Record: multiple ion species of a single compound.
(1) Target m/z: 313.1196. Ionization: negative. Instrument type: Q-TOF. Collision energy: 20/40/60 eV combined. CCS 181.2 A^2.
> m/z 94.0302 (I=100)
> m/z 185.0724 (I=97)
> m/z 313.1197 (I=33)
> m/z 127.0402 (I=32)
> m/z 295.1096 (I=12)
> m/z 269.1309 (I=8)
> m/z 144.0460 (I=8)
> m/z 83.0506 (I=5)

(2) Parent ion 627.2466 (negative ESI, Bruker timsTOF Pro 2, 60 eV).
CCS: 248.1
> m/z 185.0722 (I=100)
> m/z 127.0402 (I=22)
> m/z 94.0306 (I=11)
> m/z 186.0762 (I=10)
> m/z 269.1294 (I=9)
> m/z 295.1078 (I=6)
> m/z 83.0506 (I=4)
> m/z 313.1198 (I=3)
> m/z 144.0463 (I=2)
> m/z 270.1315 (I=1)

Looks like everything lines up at 314.1269 from 313.1196 as [M-H]-; 314.1269 from 627.2466 as [2M-H]- neutral.
FORMULA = C17H18N2O4
FRAGMENTS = from the [M-H]- precursor, 295.1096 C17H15N2O3-; 269.1309 C16H17N2O2-; 185.0724 C11H9N2O-; 127.0402 C6H7O3-; 94.0302 C5H4NO-
SMILES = CC(C)(CC(=O)Nc1cccc(Oc2ccncc2)c1)C(=O)O
